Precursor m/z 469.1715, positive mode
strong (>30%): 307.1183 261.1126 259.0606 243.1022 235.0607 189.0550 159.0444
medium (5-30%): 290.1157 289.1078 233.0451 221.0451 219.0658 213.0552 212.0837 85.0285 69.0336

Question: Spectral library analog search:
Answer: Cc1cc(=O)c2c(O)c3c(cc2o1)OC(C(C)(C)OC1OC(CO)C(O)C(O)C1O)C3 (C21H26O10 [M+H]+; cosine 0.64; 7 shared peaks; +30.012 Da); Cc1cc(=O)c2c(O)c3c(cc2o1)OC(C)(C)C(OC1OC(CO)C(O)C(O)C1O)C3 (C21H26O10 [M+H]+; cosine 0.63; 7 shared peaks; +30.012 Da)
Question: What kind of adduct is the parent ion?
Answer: [M+H]+
Question: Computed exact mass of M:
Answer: 468.1632
Question: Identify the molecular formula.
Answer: C22H28O11
Question: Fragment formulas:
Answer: 307.1183 C16H19O6+, 261.1126 C15H17O4+, 259.0606 C14H11O5+, 243.1022 C15H15O3+, 235.0607 C12H11O5+, 189.0550 C11H9O3+, 159.0444 C10H7O2+, 85.0285 C4H5O2+
Question: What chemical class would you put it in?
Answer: Organoheterocyclic compounds > Benzopyrans > 1-benzopyrans
Question: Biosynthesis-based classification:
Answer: Polyketides; Chromanes
Question: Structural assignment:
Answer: O1c2cc3oc(COC4OC(CO)C(O)C(O)C4O)cc(=O)c3c(OC)c2CC1C(C)(C)O
Question: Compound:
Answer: Prim-O-glucosylcimifugin
Question: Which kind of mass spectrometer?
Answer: Orbitrap ID-X
Question: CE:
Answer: 60% (normalized)
